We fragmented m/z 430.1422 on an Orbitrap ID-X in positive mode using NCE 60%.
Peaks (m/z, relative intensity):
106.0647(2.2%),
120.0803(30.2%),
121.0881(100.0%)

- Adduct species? [M+H]+
- Monoisotopic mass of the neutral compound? 429.1358
- Candidate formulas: C11H21F2N9O5S (-1.2 ppm), C21H23N3O5S (-2.1 ppm), C16H26F2NO8P (-3.5 ppm), C14H29ClN5O4PS (-4.0 ppm); 102 CHNOPSFCl formulas within 5 ppm
- So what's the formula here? C21H23N3O5S
- Putative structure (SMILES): COc1ccc(-c2c(C)noc2NC(C)=O)cc1S(=O)(=O)N(C)c1ccc(C)cc1
- Any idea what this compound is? N-(4-{4-METHOXY-3-[METHYL(4-METHYLPHENYL)SULFAMOYL]PHENYL}-3-METHYL-1,2-OXAZOL-5-YL)ACETAMIDE
